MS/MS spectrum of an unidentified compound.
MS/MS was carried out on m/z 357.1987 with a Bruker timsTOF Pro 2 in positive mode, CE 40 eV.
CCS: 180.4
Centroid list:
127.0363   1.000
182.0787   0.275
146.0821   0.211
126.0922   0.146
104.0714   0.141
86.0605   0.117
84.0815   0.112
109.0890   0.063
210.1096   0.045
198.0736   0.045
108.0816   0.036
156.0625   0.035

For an [M+H]+ ion, the uncharged species has mass 357.1987 - 1.0073 = 356.1914 Da.
Q: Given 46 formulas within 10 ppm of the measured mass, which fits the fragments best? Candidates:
C18H26F2N2O3 +0.8 ppm, 100%
C13H24N8O4 -1.8 ppm, 100%
C11H29N6O5P -6.4 ppm, 98%
The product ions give C18H26F2N2O3 and C13H24N8O4 the same support; formula: C18H26F2N2O3 (+0.8 ppm, RDBE 6).
Product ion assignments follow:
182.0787 C10H10F2N+, loss of C8H17NO3
146.0821 C6H12NO3+, loss of C12H15F2N
127.0363 C7H5F2+, loss of C11H22N2O3
126.0922 C7H12NO+, loss of C11H15F2NO2
104.0714 C4H10NO2+, loss of C14H17F2NO
Compound: CN(C)C(=O)COCC1CN(Cc2cccc(F)c2F)CC(C)(C)O1; Formula: C18H26F2N2O3
